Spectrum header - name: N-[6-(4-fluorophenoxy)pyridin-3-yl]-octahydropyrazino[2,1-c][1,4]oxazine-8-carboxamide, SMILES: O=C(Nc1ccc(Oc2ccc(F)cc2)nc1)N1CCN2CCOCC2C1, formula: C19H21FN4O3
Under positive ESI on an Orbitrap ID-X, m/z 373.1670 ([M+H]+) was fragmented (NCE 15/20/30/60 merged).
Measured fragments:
strong (>30%): 143.1177 [C7H15N2O+]
medium (5-30%): 70.0648 [C4H8N+] 137.0343 [C6H5N2O2+] 231.0566 [C12H8FN2O2+]
weak (<5%): 56.0492 [C3H6N+] 58.0649 [C3H8N+] 99.0914 [C5H11N2+] 100.0754 [C5H10NO+]
